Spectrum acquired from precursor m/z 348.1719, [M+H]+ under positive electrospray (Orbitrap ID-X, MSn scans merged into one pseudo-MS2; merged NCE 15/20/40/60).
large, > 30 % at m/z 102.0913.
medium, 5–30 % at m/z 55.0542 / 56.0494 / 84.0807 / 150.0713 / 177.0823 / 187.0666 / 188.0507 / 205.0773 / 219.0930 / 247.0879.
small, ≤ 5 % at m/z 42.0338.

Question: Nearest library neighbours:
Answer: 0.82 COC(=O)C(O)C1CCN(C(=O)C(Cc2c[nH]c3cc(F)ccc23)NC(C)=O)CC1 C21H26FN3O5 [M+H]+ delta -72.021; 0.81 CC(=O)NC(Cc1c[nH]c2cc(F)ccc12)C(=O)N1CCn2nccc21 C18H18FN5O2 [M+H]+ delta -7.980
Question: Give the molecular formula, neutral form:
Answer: C18H22FN3O3
Question: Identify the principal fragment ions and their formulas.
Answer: 177.0823 C10H10FN2+, 102.0913 C5H12NO+, 56.0494 C3H6N+
Question: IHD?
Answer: 9
Question: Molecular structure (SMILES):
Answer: CC(=O)NC(Cc1c[nH]c2cc(F)ccc12)C(=O)N1CCC(CO)C1
